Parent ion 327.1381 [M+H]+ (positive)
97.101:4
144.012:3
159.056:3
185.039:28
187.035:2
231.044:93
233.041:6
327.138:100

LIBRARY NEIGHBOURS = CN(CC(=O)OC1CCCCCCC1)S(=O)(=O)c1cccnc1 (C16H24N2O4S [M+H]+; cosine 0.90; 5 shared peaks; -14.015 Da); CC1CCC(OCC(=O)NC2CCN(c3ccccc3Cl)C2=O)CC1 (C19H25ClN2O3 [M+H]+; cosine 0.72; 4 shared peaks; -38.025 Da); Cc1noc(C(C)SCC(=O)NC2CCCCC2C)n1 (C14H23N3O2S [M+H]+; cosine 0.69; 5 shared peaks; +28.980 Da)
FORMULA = C15H22N2O4S
NAME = cycloheptyl 2-(N-methylpyridine-3-sulfonamido)acetate
SMILES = CN(CC(=O)OC1CCCCCC1)S(=O)(=O)c1cccnc1
INSTRUMENT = Bruker timsTOF Pro 2
COLLISION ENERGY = 20 eV
CCS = 182.8
